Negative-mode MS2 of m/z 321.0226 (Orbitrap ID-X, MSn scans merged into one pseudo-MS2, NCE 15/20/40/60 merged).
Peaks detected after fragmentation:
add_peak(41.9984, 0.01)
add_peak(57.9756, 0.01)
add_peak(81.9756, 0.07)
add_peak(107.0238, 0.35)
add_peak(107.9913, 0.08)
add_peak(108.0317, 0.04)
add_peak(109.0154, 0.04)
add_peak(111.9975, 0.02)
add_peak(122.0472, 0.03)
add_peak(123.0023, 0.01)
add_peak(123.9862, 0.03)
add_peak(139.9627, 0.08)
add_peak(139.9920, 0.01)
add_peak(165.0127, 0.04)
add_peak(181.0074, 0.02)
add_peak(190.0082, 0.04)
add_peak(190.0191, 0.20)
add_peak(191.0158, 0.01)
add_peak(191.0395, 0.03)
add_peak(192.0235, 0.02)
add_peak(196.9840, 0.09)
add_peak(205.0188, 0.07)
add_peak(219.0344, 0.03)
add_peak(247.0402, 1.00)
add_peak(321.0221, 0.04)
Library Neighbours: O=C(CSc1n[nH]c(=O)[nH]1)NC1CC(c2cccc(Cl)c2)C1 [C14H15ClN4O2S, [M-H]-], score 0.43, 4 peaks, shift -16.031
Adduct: [M-H]-
Neutral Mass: 322.0307
Candidate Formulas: C13H8ClF5N2 (+0.8 ppm), C13H17Cl2O3P (+2.0 ppm), C11H10N6O2S2 (-2.5 ppm), C8H19O7PS2 (-3.4 ppm), C9HF3N10O (+3.7 ppm); 56 CHNOPSFCl formulas within 5 ppm
Formula: C11H10N6O2S2
Fragments: 196.9840 C7H5N2OS2-; 165.0127 C7H5N2OS-; 109.0154 C3HN4O-
Smiles: N(C(=O)CSc1nc2ccsc2c(=O)n1C)c1ncn[nH]1
